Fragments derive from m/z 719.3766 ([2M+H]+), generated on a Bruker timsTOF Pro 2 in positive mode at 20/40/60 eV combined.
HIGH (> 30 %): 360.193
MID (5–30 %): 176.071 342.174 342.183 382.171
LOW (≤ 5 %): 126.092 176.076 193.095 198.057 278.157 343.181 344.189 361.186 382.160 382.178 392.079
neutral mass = 359.1845
precursor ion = C38H51N6O8+
fragments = 360.193 C19H26N3O4+, 342.183 C19H24N3O3+, 193.095 C10H13N2O2+, 176.071 C10H10NO2+
formula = C19H25N3O4
rdbe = 9
groups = amide, lactam, pyridine
smiles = O=C1CCC(NC(=O)c2cc3c([nH]c2=O)CCCC3)C(C2CCCO2)N1
